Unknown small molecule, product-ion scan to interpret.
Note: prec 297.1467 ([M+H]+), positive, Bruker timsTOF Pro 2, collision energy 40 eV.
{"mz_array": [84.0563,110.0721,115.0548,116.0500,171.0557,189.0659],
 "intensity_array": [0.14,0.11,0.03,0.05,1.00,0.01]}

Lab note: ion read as [M+H]+, so M = 297.1467 - 1.0073 = 296.1394 Da.
We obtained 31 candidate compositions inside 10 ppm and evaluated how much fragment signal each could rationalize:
C7H18ClFN10 +1.9 ppm, 100%
C15H16N6O +2.9 ppm, 100%
C13H26FO2PS +6.4 ppm, 95%
Result: C15H16N6O (+2.9 ppm, RDBE 11). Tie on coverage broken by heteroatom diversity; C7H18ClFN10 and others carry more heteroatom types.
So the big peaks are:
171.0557 C10H7N2O+, loss of C5H10N4
110.0721 C5H8N3+, loss of C10H9N3O
84.0563 C3H6N3+, loss of C12H11N3O
Final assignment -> N-[1-(4-methyl-4H-1,2,4-triazol-3-yl)ethyl]-5-phenyl-1H-pyrazole-3-carboxamide, C15H16N6O, n1(C)cnnc1C(C)NC(=O)c1cc(-c2ccccc2)[nH]n1
